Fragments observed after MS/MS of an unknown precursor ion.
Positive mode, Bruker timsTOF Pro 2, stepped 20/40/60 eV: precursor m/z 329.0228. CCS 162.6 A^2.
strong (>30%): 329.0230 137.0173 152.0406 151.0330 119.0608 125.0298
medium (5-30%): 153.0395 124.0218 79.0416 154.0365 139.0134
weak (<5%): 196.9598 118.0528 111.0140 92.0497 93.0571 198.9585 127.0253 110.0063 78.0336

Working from [M+H]+: M = 329.0228 - 1.0073 = 328.0155 Da.
Accurate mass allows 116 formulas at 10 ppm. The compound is C13H10F2N2O2S2 (+1.1 ppm, 9 rings plus double bonds).
MS2 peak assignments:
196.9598 C7H3NO2S2+, loss of C6H8F2N
152.0406 C7H8N2S+, loss of C6H3F2O2S
137.0173 C6H5N2S+, loss of C7H6F2O2S
125.0298 C6H7NS+, loss of C7H4F2NO2S
124.0218 C6H6NS+, loss of C7H5F2NO2S
119.0608 C7H7N2+, loss of C6H4F2O2S2
118.0528 C7H6N2+, loss of C6H5F2O2S2
79.0416 C5H5N+, loss of C8H6F2NO2S2
Putative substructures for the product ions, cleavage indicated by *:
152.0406 *N1CCSc2ccncc21
125.0298 *CSc1ccncc1*
124.0218 *CSc1ccncc1*
79.0416 *c1ccncc1*
The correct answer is 4-(2,4-difluorobenzenesulfonyl)-2H,3H,4H-pyrido[4,3-b][1,4]thiazine, C13H10F2N2O2S2, SMILES O=S(=O)(c1ccc(F)cc1F)N1CCSc2ccncc21.
